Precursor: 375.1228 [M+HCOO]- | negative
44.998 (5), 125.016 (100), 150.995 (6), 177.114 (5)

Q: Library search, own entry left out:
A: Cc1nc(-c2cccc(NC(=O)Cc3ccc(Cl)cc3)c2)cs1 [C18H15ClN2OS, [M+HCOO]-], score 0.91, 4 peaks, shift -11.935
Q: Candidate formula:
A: C17H19ClN4O
Q: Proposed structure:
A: O=C(Cc1ccc(Cl)cc1)Nc1cnc(N2CCCCC2)nc1
Q: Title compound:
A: 2-(4-CHLOROPHENYL)-N-[2-(PIPERIDIN-1-YL)PYRIMIDIN-5-YL]ACETAMIDE
Q: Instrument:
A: Orbitrap ID-X
Q: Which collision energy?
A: NCE 60
